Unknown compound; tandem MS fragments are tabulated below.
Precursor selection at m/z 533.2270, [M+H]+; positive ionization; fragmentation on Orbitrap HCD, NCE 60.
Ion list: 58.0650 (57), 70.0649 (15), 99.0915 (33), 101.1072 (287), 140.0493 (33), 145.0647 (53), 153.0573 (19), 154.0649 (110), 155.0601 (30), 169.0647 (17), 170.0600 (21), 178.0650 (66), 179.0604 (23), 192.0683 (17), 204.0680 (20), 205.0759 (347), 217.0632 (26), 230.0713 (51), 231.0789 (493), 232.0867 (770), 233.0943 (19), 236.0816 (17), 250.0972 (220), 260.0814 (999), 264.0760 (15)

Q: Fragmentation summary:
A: 260.0814 C16H10N3O+; 232.0867 C15H10N3+; 145.0647 C10H9O+; 101.1072 C5H13N2+; 58.0650 C3H8N+
Q: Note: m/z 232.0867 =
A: C15H10N3+
Q: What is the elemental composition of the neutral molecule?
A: C29H27F3N6O
Q: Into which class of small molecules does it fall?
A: Benzenoids > Benzene and substituted derivatives > Anilides
Q: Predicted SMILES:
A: Cc1ccc(C(=O)Nc2ccc(CN3CCN(C)CC3)c(C(F)(F)F)c2)cc1C#Cc1cnc2cccnn12
Q: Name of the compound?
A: Ponatinib
